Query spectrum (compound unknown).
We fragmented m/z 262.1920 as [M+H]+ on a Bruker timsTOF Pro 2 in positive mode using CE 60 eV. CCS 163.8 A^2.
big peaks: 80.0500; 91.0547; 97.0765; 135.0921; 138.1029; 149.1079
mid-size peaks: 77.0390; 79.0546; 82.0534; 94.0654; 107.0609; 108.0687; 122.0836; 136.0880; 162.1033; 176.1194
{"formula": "C15H23N3O", "groups": "aniline nitrogen; pyrimidine", "smiles": "Cc1cc(N(C)C2C3CCOC3C2(C)C)nc(C)n1", "name": "N-{7,7-dimethyl-2-oxabicyclo[3.2.0]heptan-6-yl}-N,2,6-trimethylpyrimidin-4-amine"}
